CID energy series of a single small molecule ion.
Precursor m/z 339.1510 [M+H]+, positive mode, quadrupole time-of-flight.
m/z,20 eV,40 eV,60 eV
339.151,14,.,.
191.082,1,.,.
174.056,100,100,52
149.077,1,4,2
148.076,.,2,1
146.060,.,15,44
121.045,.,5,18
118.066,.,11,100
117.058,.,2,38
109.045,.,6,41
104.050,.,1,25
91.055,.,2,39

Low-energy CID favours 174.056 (C10H8NO2+), whereas high-energy CID favours 118.066 (C8H8N+).
Formula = C20H19FN2O2
Smiles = O=C1CCc2cc(C(=O)NCC3(c4ccc(F)cc4)CC3)ccc2N1
